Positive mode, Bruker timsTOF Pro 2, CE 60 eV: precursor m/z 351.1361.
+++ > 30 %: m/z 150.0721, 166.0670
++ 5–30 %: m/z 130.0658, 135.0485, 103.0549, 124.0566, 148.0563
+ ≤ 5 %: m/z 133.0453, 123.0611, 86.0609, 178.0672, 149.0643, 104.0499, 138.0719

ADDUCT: [M+H]+
FORMULA: C17H19FN2O5
SMILES: O=C(O)C1COCCN1C(=O)CCN1C(=O)CCc2cc(F)ccc21
NAME: 4-[3-(6-fluoro-2-oxo-1,2,3,4-tetrahydroquinolin-1-yl)propanoyl]morpholine-3-carboxylic acid
